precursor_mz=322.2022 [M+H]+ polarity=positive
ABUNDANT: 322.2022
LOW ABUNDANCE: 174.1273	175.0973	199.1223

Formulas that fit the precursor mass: C15H28FNO5 (-0.7 ppm), C11H27N7O2S (+0.7 ppm), C19H23N5 (-1.3 ppm), C16H32FNS2 (-3.4 ppm); 8 CHNOPSFCl formulas within 5 ppm
Molecular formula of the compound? C19H23N5
Proposed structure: Cc1cccc(N2CCN(c3nc4cccnc4n3C)CC2)c1C
Instrument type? Orbitrap ID-X
Collision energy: 20% (normalized)
